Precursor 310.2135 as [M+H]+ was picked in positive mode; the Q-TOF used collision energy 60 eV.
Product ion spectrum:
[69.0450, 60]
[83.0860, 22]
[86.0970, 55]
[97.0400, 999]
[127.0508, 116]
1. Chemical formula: C16H27N3O3
2. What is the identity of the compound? N-cyclohexyl-2-[(3-methyl-1,2,4-oxadiazol-5-yl)methoxy]-N-(2-methylpropyl)acetamide
3. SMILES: Cc1noc(COCC(=O)N(CC(C)C)C2CCCCC2)n1
